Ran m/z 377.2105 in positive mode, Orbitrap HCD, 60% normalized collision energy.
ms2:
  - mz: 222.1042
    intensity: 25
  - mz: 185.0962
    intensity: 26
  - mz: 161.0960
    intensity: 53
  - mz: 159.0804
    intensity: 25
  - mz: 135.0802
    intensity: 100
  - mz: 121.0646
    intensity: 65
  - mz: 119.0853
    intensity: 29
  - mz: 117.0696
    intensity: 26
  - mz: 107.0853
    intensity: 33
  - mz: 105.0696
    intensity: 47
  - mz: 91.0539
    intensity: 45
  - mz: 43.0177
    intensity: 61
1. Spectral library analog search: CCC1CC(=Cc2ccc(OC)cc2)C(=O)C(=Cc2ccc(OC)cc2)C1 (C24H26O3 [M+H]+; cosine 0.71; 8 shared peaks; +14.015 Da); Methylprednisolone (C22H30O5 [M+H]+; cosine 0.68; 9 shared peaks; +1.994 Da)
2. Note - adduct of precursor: [M+H]+
3. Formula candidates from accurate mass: C18H28N6OS (-3.5 ppm), C20H31F3OS (-4.1 ppm), C22H29FO4 (-4.7 ppm), C23H27F3O (+4.8 ppm); 31 CHNOPSFCl formulas within 5 ppm
4. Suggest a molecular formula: C22H29FO4
5. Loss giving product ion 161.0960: C11H17FO3
6. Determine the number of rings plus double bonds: 8
7. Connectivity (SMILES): CC(=O)C1(O)CCC2C3CC(C)C4=CC(=O)C=CC4(C)C3(F)C(O)CC21C
8. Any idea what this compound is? fluorometholone
